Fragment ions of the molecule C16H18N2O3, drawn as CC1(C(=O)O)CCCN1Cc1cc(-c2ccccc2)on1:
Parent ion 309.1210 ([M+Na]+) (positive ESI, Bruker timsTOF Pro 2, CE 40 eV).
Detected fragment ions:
68.051 7
70.065 7
79.056 11
83.050 8
84.080 19
96.079 21
97.086 20
114.092 100
122.079 7
132.058 10
133.059 10
137.105 7
142.085 9
159.074 8
241.132 21
